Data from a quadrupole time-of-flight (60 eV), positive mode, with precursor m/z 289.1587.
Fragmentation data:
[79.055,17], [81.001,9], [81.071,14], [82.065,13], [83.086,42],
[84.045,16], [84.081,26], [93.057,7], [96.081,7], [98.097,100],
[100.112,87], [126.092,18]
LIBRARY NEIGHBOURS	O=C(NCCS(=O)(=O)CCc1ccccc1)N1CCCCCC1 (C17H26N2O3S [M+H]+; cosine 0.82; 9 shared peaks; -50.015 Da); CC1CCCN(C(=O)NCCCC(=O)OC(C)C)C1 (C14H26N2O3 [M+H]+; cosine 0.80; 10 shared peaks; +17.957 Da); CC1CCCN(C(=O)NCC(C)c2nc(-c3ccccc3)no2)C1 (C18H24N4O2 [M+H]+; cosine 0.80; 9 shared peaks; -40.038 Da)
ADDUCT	[M+H]+
CANDIDATE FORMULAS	C13H24N2O3S (+2.3 ppm), C8H19F3N6O2 (-2.6 ppm), C10H23ClF2N4O (-4.9 ppm), C10H22F2N2O5 (+6.1 ppm), C13H24F4S (-7.2 ppm); 17 CHNOPSFCl formulas within 10 ppm
FORMULA	C13H24N2O3S
SMILES	CCC1CCN(C(=O)NCC2(CS(C)(=O)=O)CC2)C1
